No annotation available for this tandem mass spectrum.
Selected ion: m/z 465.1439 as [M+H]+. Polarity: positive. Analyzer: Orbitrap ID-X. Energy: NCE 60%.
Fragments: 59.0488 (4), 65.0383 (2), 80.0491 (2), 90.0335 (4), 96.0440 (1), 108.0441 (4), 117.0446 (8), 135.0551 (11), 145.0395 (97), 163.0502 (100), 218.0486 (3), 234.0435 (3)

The [M+H]+ assignment implies a neutral mass of 465.1439 - 1.0073 = 464.1366 Da.
Of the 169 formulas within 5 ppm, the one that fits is C23H21ClN6O3 (+0.6 ppm, RDBE 16).
Main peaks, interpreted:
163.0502 C8H7N2O2+, loss of C15H15ClN4O
145.0395 C8H5N2O+, loss of C15H17ClN4O2
135.0551 C7H7N2O+, loss of C16H15ClN4O2
117.0446 C7H5N2+, loss of C16H17ClN4O3
59.0488 C3H7O+, loss of C20H15ClN6O2
Pieces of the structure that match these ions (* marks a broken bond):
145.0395 *C(=O)c1ncn2ccccc12
117.0446 *c1ncn2ccccc12
59.0488 *CCOC
The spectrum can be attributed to THPP-1, C23H21ClN6O3, COCCOc1nc(-c2ccc(Cl)nc2)nc2c1CN(C(=O)c1ncn3ccccc13)CC2.
